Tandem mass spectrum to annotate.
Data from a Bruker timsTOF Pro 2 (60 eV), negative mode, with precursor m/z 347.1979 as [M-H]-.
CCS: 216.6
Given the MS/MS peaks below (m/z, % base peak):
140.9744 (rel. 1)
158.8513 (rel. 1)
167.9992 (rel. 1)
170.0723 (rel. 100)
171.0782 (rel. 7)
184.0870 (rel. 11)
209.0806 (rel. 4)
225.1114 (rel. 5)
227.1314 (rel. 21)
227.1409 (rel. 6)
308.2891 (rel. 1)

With [M-H]- as the ion type, we get M = 347.1979 + 1.0073 = 348.2052.
30 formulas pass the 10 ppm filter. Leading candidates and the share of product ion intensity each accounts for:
C19H28N2O4 +0.8 ppm, 97%
C20H24N6 -3.1 ppm, 97%
C15H24N8O2 +8.5 ppm, 94%
Fragment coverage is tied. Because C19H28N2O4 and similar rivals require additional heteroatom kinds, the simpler C20H24N6 is chosen (-3.1 ppm; RDBE 12).
Peak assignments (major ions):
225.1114 C13H13N4-, loss of C7H10N2
184.0870 C11H10N3-, loss of C9H13N3
170.0723 C10H8N3-, loss of C10H15N3
These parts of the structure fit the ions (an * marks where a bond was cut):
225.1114 *N1CCC(c2nc(-c3ccccc3)n[nH]2)CC1
ID: c1ccccc1-c1n[nH]c(C2CCN(Cc3cnn4c3CCC4)CC2)n1  FORMULA: C20H24N6
